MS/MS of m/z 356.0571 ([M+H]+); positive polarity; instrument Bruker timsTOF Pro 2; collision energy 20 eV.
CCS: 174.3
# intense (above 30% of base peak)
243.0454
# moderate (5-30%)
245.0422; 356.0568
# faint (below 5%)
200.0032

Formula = C15H15Cl2N3O3
Smiles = O=C(O)c1coc(CN2CCN(c3ccc(Cl)cc3Cl)CC2)n1
